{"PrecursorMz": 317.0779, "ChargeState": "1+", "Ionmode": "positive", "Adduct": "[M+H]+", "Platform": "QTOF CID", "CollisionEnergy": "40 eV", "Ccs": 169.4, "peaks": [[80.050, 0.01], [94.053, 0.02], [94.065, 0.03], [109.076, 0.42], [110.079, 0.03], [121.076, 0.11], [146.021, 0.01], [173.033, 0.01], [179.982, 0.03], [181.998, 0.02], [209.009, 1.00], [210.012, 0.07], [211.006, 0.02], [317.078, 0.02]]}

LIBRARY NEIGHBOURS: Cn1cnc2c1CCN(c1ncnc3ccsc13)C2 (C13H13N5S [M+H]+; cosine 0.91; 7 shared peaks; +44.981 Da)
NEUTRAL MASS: 316.0703
FORMULA: C13H12ClF3N4
FRAGMENTS: 209.009 C7H5ClF3N2+, 179.982 C6H2ClF3N+, 121.076 C7H9N2+, 109.076 C6H9N2+, 94.065 C6H8N+
SMILES: Cn1cnc2c1CCN(c1ncc(C(F)(F)F)cc1Cl)C2
NAME: 3-chloro-2-{1-methyl-1H,4H,5H,6H,7H-imidazo[4,5-c]pyridin-5-yl}-5-(trifluoromethyl)pyridine
